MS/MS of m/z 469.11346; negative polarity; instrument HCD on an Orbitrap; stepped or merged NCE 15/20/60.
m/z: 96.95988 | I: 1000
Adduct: [M+Cl]-
Neutral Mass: 434.1446
Formula: C20H26N4O3S2
